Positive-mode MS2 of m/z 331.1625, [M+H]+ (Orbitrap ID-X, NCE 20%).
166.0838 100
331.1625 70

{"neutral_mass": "330.1555", "candidate_formulas": "C10H23FN4O7 (+0.4 ppm), C16H21F3N2O2 (-0.9 ppm), C11H27N2O7P (-1.1 ppm), C11H27FN4O2S2 (-2.2 ppm); 22 CHNOPSFCl formulas within 5 ppm", "formula": "C16H21F3N2O2", "rdbe": "6", "smiles": "CCOc1ccc(NC(=O)CN2CCC(C(F)(F)F)CC2)cc1"}
